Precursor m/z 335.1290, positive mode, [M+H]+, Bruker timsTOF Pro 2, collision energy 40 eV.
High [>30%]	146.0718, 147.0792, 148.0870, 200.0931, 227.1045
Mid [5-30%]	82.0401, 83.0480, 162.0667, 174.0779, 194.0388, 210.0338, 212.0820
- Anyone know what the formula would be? C14H18N6O2S
- In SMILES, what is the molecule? Cc1nn(C)c2ncc(S(=O)(=O)Nc3ccnn3C(C)C)cc12
